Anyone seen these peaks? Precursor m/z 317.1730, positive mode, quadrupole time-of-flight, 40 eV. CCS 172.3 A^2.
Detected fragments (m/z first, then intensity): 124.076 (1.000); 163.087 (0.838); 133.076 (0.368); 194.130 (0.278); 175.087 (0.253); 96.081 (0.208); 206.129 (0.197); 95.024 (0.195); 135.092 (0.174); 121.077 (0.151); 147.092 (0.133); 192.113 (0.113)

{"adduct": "[M+H]+", "formula": "C15H20N6O2", "smiles": "C(NC(=O)c1cnc[nH]1)C1CCC(=O)N(C)C1c1nccn1C"}
